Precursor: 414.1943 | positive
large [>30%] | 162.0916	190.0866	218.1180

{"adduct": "[M+H]+", "candidate_formulas": "C23H28ClN3O2 (0.0 ppm), C13H31N7O4S2 (-2.1 ppm), C17H28F4N3O2P (+3.6 ppm), C19H21F2N9 (-4.3 ppm); 47 CHNOPSFCl formulas within 5 ppm", "formula": "C23H28ClN3O2", "precursor_ion": "C23H29ClN3O2+", "fragments": "218.1180 C13H16NO2+, 190.0866 C11H12NO2+, 162.0916 C10H12NO+", "groups": "lactam, methoxy, tertiary amine, aniline nitrogen, benzene ring, piperazine, aryl chloride", "smiles": "COc1cccc2c1CCC(=O)N2CCCN1CCN(c2cccc(Cl)c2)CC1", "instrument": "Orbitrap ID-X", "collision_energy": "NCE 45"}
